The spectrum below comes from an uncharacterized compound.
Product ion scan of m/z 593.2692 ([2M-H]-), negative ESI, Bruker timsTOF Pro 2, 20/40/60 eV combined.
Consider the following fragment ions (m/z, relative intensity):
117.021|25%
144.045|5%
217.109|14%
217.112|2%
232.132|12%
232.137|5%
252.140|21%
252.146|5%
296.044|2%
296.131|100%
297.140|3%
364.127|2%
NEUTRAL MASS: 297.1376
FORMULA: C15H20FNO4
RDBE: 6
SMILES: COC(CNC(=O)c1ccc(C(=O)O)cc1F)C(C)(C)C
NAME: 3-fluoro-4-[(2-methoxy-3,3-dimethylbutyl)carbamoyl]benzoic acid
